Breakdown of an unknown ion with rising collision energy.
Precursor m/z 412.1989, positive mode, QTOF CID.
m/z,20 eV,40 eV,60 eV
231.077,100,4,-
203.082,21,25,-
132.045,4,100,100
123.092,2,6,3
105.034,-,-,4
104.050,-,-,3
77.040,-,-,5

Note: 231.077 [C12H11N2O3+] is the top peak at low CE, replaced by 132.045 [C8H6NO+] once the energy is high.
Adduct	[M+H]+
Fragments	231.077 C12H11N2O3+, 203.082 C11H11N2O2+, 132.045 C8H6NO+
Formula	C21H25N5O4
Smiles	CCn1c(=O)c2ccccc2n(CC(=O)NC2(c3noc(C)n3)CCCCC2)c1=O
